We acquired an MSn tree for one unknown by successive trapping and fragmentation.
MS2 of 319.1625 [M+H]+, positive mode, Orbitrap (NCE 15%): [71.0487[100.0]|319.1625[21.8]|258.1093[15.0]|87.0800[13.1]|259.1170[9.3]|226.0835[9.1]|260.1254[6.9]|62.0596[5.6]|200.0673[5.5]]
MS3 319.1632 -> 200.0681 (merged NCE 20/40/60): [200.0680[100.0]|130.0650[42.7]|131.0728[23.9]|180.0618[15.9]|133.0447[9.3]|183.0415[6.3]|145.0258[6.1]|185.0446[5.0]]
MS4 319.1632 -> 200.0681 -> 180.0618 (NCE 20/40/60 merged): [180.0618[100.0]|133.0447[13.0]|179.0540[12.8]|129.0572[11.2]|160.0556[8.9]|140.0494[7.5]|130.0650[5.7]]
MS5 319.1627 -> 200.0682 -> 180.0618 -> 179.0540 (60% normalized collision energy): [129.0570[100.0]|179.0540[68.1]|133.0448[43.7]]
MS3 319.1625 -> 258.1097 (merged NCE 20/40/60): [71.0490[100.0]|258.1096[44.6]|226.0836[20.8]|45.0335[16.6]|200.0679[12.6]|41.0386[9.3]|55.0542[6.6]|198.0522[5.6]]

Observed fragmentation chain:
C15H22F3N2O2+ -(C5H13NO2)-> C10H9F3N+ -(FH)-> C10H8F2N+ -(H)-> C10H7F2N+
C15H22F3N2O2+ -(C2H7NO)-> C13H15F3NO+
{"formula": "C15H21F3N2O2", "class": "Benzenoids > Benzene and substituted derivatives > Trifluoromethylbenzenes", "smiles": "COCCCCC(=NOCCN)c1ccc(C(F)(F)F)cc1", "name": "fluvoxamine"}
